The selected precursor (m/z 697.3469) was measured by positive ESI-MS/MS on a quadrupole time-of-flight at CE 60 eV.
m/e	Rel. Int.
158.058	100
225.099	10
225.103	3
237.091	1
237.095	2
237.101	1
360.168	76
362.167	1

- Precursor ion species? [2M+Na]+
- Give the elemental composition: C20H23N3O2
- Which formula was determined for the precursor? C40H46N6NaO4+
- For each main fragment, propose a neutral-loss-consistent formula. 360.168 C20H23N3NaO2+; 158.058 C8H9NNaO+
- Structural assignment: c1c(C(=O)NCc2c(C)cc(C)[nH]c2=O)c2ccccc2n1CCC
